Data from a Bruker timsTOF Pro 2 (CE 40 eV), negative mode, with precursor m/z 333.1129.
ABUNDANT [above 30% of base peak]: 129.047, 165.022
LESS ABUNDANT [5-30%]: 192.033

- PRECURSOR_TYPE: [M-H]-
- Possible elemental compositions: C16H19ClN4O2 (+1.6 ppm), C22H19FS (+3.1 ppm), C12H23N4O3PS (-8.0 ppm); 76 CHNOPSFCl formulas within 10 ppm
- Top-ranked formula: C16H19ClN4O2
- Identify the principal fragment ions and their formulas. 192.033 C9H7ClN3-
- Molecular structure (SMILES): O=C(Nc1cnn(-c2ccccc2Cl)c1)NC1CCC(O)CC1
